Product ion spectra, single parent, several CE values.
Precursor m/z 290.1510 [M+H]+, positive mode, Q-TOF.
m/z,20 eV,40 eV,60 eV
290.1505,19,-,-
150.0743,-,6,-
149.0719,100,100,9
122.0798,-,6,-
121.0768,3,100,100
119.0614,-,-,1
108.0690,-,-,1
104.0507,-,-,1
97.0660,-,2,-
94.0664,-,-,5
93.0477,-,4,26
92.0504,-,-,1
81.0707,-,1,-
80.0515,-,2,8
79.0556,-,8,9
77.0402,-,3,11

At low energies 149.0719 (C8H9N2O+) dominates the spectrum; 121.0768 (C7H9N2+) does so at high energies.
Fragments: 149.0719 C8H9N2O+, 121.0768 C7H9N2+, 77.0402 C6H5+
Formula: C15H19N3O3
Name: rac-(1R,2R,4S,5S)-4-[3-(2-methylpyrimidin-4-yl)propanamido]bicyclo[3.1.0]hexane-2-carboxylic acid
Smiles: c1(C)nccc(CCC(=O)NC2CC(C(=O)O)C3CC23)n1
